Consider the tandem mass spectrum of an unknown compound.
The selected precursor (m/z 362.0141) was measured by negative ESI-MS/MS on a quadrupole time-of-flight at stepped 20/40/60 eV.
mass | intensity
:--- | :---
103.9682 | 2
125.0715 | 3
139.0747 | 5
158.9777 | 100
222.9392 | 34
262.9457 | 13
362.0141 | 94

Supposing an [M-H]- ion, M works out to 362.0141 + 1.0073 = 363.0214 Da.
There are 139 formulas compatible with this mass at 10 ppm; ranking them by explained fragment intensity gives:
C10H9ClF2N7O2P +0.5 ppm, 100%
C13H15Cl2N3O3S +0.7 ppm, 100%
C12H9N7O3S2 +1.5 ppm, 100%
C10H14N5O4PS2 -3.0 ppm, 100%
C8H10Cl2F3N7O2 -3.1 ppm, 100%
Fragments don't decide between C13H15Cl2N3O3S and C12H9N7O3S2 here. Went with C13H15Cl2N3O3S (+0.7 ppm, RDBE 7).
Formulas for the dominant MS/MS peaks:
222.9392 C7H5Cl2O2S-, loss of C6H9N3O
158.9777 C7H5Cl2-, loss of C6H9N3O3S
The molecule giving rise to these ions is CC(C)(C)c1nc(NS(=O)(=O)Cc2ccc(Cl)cc2Cl)no1 (C13H15Cl2N3O3S).
